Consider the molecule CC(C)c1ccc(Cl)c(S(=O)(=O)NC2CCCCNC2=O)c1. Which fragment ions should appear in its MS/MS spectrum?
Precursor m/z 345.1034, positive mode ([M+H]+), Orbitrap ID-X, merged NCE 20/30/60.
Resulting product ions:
{"mz_values": [84.0805, 201.0134, 345.1032, 111.0915, 115.0539, 191.0484, 56.0492, 117.0696, 125.0150, 185.9901, 300.0822, 327.0928], "intensity_values": [100.0, 27.0, 18.7, 16.9, 12.6, 11.7, 10.8, 10.3, 9.2, 8.3, 6.0, 5.5]}
